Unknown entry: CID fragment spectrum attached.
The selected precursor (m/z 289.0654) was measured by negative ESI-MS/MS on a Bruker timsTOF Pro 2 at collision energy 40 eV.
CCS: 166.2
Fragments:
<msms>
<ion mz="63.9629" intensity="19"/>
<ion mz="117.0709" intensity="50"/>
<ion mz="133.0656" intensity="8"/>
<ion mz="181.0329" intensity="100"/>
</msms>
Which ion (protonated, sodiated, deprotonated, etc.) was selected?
[M-H]-
Monoisotopic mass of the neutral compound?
290.0725
Ion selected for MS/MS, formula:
C14H13N2O3S-
Major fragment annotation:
181.0329 C9H9O2S-, 117.0709 C9H9-, 63.9629 O2S-
Peak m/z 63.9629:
O2S-
From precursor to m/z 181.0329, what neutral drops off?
C5H4N2O
Which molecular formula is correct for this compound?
C14H14N2O3S
Ring/double-bond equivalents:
9
Notes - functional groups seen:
phenol; aniline nitrogen; sulfonamide; benzene ring; pyridine
Connectivity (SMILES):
O=S(=O)(Nc1cccnc1O)c1ccc2c(c1)CCC2
